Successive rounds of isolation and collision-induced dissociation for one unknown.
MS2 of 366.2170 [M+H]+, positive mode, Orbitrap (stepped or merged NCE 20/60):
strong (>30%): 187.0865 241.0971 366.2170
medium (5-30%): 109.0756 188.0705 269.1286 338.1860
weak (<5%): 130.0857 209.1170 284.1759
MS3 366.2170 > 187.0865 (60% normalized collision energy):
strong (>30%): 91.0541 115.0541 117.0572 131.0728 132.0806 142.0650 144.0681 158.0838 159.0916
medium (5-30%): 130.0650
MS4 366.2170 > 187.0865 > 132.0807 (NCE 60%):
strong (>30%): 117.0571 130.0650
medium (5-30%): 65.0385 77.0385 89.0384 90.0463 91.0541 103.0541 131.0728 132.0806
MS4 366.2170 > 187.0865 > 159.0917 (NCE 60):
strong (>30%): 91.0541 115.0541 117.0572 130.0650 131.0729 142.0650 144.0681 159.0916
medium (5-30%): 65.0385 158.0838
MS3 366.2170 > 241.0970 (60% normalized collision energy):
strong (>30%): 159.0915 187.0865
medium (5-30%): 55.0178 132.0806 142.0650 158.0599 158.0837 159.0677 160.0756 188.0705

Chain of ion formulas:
C22H28N3O2+ -(C11H17NO)-> C11H11N2O+ -(C2HNO)-> C9H10N+
C22H28N3O2+ -(C11H17NO)-> C11H11N2O+ -(CO)-> C10H11N2+
C22H28N3O2+ -(C8H15N)-> C14H13N2O2+
Which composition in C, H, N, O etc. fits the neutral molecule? C22H27N3O2. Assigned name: N-[5-(AZEPANE-1-CARBONYL)-2-METHYLQUINOLIN-7-YL]CYCLOBUTANECARBOXAMIDE. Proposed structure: Cc1ccc2c(C(=O)N3CCCCCC3)cc(NC(=O)C3CCC3)cc2n1.
